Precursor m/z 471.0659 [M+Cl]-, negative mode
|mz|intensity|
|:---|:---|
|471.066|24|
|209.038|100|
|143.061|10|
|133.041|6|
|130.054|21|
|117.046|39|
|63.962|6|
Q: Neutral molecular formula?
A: C19H21ClN4O4S
Q: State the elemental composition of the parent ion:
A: C19H21Cl2N4O4S-
Q: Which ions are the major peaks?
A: 209.038 C9H9N2O2S-, 143.061 C9H7N2-, 133.041 C7H5N2O-, 130.054 C8H6N2-, 117.046 C7H5N2-, 63.962 O2S-
Q: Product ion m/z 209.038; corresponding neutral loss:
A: C10H12Cl2N2O2
Q: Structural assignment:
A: COc1ccc(Cl)cc1NC(=O)NCCN1c2ccccc2N(C2CC2)S1(=O)=O
Q: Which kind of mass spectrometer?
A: Orbitrap ID-X, MSn scans merged into one pseudo-MS2
Q: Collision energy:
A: stepped or merged NCE 15/20/40/60
